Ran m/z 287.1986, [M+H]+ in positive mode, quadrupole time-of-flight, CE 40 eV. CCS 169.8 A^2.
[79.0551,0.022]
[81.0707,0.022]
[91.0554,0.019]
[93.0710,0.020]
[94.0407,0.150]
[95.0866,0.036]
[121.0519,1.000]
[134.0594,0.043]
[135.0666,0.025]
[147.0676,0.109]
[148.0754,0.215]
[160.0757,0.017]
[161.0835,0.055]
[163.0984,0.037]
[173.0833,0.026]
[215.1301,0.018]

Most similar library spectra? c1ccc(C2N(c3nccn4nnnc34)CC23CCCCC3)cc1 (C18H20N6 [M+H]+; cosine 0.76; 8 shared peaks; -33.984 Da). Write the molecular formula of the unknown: C15H22N6. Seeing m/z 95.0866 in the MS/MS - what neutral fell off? C8H12N6. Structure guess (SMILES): n1ccn2nnnc2c1N1CC2(CCCCC2)C1C(C)C.
